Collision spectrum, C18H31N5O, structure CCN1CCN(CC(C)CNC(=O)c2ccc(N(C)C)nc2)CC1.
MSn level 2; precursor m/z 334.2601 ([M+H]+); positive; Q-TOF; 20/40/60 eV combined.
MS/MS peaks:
(149.072 100) (C8H9N2O+); (334.262 75) (C18H32N5O+); (220.145 27) (C12H18N3O+); (94.066 11) (C6H8N+); (121.077 3) (C7H9N2+)
